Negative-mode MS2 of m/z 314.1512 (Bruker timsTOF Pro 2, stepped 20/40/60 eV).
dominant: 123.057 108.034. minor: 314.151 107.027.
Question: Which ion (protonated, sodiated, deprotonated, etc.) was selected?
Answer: [M-H]-
Question: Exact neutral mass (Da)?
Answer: 315.1583
Question: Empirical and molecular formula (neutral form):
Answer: C17H21N3O3
Question: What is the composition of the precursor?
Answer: C17H20N3O3-
Question: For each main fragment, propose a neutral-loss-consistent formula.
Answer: 123.057 C6H7N2O-, 108.034 C5H4N2O-
Question: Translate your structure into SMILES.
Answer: CC(C)Oc1cccc(CNC(=O)Nc2ccc(=O)n(C)c2)c1
